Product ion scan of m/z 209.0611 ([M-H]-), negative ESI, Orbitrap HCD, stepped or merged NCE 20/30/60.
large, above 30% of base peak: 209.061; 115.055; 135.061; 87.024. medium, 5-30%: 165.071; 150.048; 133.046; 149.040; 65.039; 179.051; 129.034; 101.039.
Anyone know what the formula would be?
C11H11FO3
Molecular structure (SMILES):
COc1cc(C2CC2C(=O)O)ccc1F
